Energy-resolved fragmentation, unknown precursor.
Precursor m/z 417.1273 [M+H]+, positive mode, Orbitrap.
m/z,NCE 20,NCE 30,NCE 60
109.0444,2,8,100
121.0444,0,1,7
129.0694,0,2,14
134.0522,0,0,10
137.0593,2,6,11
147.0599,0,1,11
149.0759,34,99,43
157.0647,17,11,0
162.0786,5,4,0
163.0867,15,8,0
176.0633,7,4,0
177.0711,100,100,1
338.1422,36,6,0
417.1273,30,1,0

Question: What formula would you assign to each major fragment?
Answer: 338.1422 C20H19FN2O2+; 163.0867 C9H11N2O+; 149.0759 C10H10F+; 147.0599 C10H8F+; 129.0694 C10H9+; 109.0444 C7H6F+
Question: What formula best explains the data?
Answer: C21H21FN2O4S
Question: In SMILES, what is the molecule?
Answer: COc1cc(Cc2noc(C3(Cc4ccccc4F)CC3)n2)ccc1S(C)(=O)=O
